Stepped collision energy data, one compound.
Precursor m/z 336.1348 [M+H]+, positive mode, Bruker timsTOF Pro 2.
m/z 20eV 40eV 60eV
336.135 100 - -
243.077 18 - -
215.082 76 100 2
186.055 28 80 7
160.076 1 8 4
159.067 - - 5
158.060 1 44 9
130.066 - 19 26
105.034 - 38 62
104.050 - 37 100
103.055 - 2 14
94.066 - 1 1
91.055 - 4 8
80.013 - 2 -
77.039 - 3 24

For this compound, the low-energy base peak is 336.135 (C19H18N3O3+) and the high-energy base peak is 104.050 (C7H6N+).
fragments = 243.077 C13H11N2O3+; 215.082 C12H11N2O2+; 186.055 C11H8NO2+; 158.060 C10H8NO+; 130.066 C9H8N+; 105.034 C7H5O+; 104.050 C7H6N+; 77.039 C6H5+
formula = C19H17N3O3
smiles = Cc1nc(-c2ccccc2)oc1C(=O)NCC(=O)Nc1ccccc1
